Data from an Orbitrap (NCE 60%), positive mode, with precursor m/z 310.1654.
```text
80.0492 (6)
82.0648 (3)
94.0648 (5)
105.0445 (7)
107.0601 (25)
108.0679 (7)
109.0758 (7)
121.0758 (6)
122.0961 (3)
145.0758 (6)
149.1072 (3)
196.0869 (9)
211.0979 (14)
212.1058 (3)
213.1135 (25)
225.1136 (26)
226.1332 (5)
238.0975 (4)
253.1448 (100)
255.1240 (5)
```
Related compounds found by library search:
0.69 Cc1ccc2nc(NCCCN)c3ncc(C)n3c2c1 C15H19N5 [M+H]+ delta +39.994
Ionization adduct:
[M+H]+
Possible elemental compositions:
C13H24FNO6 (-2.1 ppm), C14H25F2NO2S (+2.3 ppm), C17H19N5O (-2.7 ppm), C10H24N5O4P (+5.0 ppm); 12 CHNOPSFCl formulas within 5 ppm
Which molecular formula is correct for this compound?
C17H19N5O
Major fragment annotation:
253.1448 C15H17N4+, 225.1136 C13H13N4+, 213.1135 C12H13N4+, 211.0979 C12H11N4+, 196.0869 C12H10N3+, 145.0758 C9H9N2+, 121.0758 C7H9N2+, 80.0492 C5H6N+
2D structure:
C(Nc1nc(-c2cccnc2)nc2c1CCC2)C1CC(C)=NO1
